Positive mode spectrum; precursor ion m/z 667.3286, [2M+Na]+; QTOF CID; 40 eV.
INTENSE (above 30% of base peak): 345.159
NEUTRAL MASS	322.1693
FORMULA	C17H23FN2O3
PRECURSOR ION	C34H46F2N4NaO6+
FRAGMENTS	345.159 C17H23FN2NaO3+
